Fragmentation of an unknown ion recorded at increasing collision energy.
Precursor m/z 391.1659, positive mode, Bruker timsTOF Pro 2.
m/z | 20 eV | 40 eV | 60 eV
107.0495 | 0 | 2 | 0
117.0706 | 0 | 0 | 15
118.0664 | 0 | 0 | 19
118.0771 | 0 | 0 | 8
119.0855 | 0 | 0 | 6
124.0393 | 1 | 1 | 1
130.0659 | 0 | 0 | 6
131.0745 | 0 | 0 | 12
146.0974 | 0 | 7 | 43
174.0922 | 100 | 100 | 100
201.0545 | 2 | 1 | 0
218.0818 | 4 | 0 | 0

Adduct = [M+H]+
Formula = C23H22N2O4
Smiles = CC(NC(=O)c1occc1COc1ccccc1)c1ccc2c(c1)CC(=O)N2C
